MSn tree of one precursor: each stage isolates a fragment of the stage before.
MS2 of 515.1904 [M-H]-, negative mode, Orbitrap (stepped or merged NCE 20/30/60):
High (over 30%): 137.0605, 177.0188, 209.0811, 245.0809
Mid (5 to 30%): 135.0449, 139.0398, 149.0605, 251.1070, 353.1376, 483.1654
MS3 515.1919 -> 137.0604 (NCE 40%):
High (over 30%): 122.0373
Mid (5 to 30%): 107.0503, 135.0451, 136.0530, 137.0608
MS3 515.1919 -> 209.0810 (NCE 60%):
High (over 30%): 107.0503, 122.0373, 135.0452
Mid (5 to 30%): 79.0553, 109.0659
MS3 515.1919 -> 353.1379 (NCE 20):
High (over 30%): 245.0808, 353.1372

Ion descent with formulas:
C27H31O10- -(C19H22O8)-> C8H9O2-
C27H31O10- -(C16H18O6)-> C11H13O4-
C27H31O10- -(C6H10O5)-> C21H21O5-
{"formula": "C27H32O10", "np_class": "Terpenoids > Triterpenoids", "smiles": "O1C23C4C(=O)C(O)C5(C)CC4(O)C(C)(C5C(O)C(=O)OC)C2CCC2(C)C(c4ccoc4)OC(=O)CC123", "reported_from": "Khaya senegalensis, Khaya ivorensis, Khaya grandifoliola"}
